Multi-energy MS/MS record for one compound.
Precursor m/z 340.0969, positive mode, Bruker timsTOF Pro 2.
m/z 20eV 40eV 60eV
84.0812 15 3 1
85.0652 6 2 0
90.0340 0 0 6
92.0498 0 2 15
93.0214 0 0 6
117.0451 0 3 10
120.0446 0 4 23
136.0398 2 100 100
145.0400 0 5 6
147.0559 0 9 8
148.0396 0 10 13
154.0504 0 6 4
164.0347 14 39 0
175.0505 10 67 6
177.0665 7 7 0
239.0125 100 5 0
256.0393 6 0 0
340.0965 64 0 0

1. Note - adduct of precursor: [M+H]+
2. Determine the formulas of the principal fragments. 239.0125 C9H7N2O4S+, 175.0505 C9H7N2O2+, 84.0812 C5H10N+
3. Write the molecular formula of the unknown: C14H17N3O5S
4. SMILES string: COC(=O)c1ccc2c(S(=O)(=O)NC3CCCOC3)ncn2c1
